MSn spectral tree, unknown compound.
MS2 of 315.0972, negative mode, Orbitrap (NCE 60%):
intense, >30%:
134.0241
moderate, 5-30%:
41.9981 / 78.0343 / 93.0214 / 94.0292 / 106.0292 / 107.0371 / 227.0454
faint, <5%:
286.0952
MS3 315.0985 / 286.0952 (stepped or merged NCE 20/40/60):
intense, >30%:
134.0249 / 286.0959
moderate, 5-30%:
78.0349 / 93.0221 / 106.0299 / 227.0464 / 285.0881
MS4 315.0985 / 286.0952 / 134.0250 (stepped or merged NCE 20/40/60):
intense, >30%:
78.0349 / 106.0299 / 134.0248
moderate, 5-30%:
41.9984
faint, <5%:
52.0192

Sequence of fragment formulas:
C16H15N2O5-, minus CHO gives C15H14N2O4-, minus C8H10NO2 gives C7H4NO2-
1. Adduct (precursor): [M-H]-
2. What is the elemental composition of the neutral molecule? C16H16N2O5
3. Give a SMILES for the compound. c1cnc(OCCOC)cc1C(=O)Nc1ccc2c(c1)OCO2
